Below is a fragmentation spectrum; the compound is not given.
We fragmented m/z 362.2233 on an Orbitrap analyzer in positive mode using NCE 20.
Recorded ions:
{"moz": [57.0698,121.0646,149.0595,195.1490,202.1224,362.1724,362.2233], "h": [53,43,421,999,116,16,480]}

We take [M+H]+, so the intact neutral weighs 362.2233 - 1.0073 = 361.2160 Da.
Entry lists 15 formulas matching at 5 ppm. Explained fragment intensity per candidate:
C10H26F3N9O2 -0.4 ppm, 72%
C20H28FN3O2 -1.5 ppm, 100%
C23H27N3O +1.7 ppm, 74%
C13H25F2N9O +2.8 ppm, 74%
C15H31N5O3S +3.5 ppm, 67%
Most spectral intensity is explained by C20H28FN3O2; it sits at -1.5 ppm with RDBE 8.
With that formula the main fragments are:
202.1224 C13H16NO+, loss of C7H13FN2O
195.1490 C11H19N2O+, loss of C9H10FNO
121.0646 C8H9O+, loss of C12H20FN3O
57.0698 C4H9+, loss of C16H20FN3O2; butyl cation
Cleavage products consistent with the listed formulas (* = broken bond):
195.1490 *C(C)N1CCC(N2CCCC2=O)CC1
So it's CC(C(=O)N(C)Cc1cccc(F)c1)N1CCC(N2CCCC2=O)CC1, which fits C20H28FN3O2.
Record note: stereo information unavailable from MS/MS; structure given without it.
